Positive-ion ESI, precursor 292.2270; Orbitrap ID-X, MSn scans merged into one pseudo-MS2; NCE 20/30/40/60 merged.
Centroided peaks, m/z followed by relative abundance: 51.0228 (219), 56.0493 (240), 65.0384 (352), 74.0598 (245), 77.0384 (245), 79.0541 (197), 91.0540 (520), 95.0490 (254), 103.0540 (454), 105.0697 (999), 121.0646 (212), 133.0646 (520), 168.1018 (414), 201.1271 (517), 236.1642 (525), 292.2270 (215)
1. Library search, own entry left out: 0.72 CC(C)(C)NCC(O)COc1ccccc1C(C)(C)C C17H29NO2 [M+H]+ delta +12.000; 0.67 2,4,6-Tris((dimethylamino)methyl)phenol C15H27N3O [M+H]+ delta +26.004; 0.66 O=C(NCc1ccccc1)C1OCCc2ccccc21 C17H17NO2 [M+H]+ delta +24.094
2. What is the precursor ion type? [M+H]+
3. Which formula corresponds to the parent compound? C18H29NO2
4. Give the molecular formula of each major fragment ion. 236.1642 C14H22NO2+, 133.0646 C9H9O+, 105.0697 C8H9+
5. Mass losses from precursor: C4H8 (butene) to 236.1642
6. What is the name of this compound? penbutolol
7. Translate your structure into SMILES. C(NC(C)(C)C)C(O)COc1ccccc1C1CCCC1
